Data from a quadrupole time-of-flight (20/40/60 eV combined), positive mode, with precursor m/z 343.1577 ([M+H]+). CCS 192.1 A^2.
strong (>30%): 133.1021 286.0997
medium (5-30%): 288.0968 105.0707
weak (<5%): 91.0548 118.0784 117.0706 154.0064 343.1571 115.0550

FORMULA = C20H23ClN2O
SMILES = Cc1cc(C)c(CNc2ccc(C(=O)NC3CC3)c(Cl)c2)c(C)c1
